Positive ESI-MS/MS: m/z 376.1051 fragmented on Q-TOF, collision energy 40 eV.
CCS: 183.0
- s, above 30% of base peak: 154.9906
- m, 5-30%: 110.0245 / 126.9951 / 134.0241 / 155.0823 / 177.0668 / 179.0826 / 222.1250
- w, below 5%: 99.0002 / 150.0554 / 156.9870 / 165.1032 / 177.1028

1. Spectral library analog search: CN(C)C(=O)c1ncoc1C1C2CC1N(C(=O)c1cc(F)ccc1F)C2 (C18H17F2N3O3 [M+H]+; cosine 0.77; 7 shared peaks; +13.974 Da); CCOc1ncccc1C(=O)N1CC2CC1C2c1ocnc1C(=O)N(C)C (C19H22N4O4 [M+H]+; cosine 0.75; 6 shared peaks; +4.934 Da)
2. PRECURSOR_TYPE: [M+H]+
3. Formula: C18H18ClN3O4
4. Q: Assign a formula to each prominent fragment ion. 222.1250 C11H16N3O2+; 155.0823 C7H11N2O2+; 154.9906 C7H4ClO2+; 134.0241 C7H4NO2+; 110.0245 C5H4NO2+
5. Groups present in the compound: amide; phenol; benzene ring; pyrrolidine; aryl chloride
6. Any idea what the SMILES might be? CN(C)C(=O)c1ncoc1C1C2CC1N(C(=O)c1ccc(O)c(Cl)c1)C2
